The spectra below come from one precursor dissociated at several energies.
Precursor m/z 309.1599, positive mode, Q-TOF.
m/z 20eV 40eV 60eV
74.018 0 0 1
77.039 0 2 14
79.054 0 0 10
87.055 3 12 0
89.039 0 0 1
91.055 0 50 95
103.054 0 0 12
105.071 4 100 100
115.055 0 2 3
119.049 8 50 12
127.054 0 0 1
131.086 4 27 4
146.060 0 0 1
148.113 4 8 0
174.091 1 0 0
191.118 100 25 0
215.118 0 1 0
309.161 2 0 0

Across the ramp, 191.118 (C11H15N2O+) is the base peak at the low end and 105.071 (C8H9+) at the high end.
adduct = [M+H]+
formula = C19H20N2O2
smiles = O=C(NC1COc2ccccc21)N1CCCc2ccccc2C1
